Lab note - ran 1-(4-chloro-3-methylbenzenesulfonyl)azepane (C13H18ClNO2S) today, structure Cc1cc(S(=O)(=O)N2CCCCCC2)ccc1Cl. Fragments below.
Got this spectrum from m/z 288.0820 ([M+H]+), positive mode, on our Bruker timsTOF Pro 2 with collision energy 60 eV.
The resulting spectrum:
<peaks>
70.0652	100
125.0158	73
89.0387	68
98.0966	49
98.9997	38
84.0807	22
81.0708	3
79.0543	3
72.9844	3
</peaks>
Collision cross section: 160.8
